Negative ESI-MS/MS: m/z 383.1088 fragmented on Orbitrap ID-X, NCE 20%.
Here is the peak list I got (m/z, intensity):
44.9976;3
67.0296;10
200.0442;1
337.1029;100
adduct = [M+HCOO]-
neutral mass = 338.1103
formula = C14H13F3N6O
fragments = 337.1029 C14H12F3N6O-; 67.0296 C3H3N2-
smiles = Cn1nc(C(F)(F)F)c2cc(C(=O)NCCn3cccn3)cnc21
